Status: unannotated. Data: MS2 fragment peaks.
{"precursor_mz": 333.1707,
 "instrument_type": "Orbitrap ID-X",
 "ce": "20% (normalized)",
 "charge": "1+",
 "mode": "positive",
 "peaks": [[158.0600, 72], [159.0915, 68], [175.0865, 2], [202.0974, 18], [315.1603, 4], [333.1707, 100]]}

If [M+H]+ is correct, the neutral compound is 333.1707 - 1.0073 = 332.1634 Da.
The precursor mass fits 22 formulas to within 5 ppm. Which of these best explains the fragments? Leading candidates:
C10H18F2N10O +0.3 ppm, 56%
C20H20N4O -0.9 ppm, 100%
C12H22ClFN8 -1.7 ppm, 55%
C17H21FN4O2 -4.3 ppm, 98%
C8H23F2N8O2P -4.6 ppm, 98%
Highest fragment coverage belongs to C20H20N4O, which deviates by -0.9 ppm and has RDBE 13.
Identify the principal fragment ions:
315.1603 C20H19N4+, loss of water (H2O)
202.0974 C11H12N3O+, loss of C9H9N
159.0915 C10H11N2+, loss of C10H10N2O
158.0600 C10H8NO+, loss of C10H13N3
Substructures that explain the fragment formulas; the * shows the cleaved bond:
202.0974 *C(=O)NCCc1nc2ccccc2n1C
159.0915 *CCc1nc2ccccc2n1C
158.0600 *C(=O)c1cn(C)c2ccccc12
Verdict: 1-methyl-N-[2-(1-methyl-1H-benzimidazol-2-yl)ethyl]-1H-indole-3-carboxamide, formula C20H20N4O, SMILES Cn1cc(C(=O)NCCc2nc3ccccc3n2C)c2ccccc21.
